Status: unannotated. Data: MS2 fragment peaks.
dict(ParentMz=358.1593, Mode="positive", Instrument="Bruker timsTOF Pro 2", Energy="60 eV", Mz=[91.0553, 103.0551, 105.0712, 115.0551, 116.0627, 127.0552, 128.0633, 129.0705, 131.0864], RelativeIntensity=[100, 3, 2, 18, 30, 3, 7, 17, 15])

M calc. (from [M+H]+): 358.1593 - 1.0073 = 357.1520 Da
65 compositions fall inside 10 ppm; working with C19H23N3O2S (+2.6 ppm; RDBE 10).
Major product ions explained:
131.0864 C10H11+, loss of C9H13N3O2S
129.0705 C10H9+, loss of C9H15N3O2S
128.0633 C10H8+, loss of C9H16N3O2S
116.0627 C9H8+, loss of C10H16N3O2S
115.0551 C9H7+, loss of C10H17N3O2S
103.0551 C8H7+, loss of C11H17N3O2S
91.0553 C7H7+, loss of C12H17N3O2S; benzyl/tropylium
The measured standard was 1-[(2-cyclopropylphenyl)methyl]-4-(pyridine-3-sulfonyl)piperazine (C19H23N3O2S), SMILES O=S(=O)(c1cccnc1)N1CCN(Cc2ccccc2C2CC2)CC1.
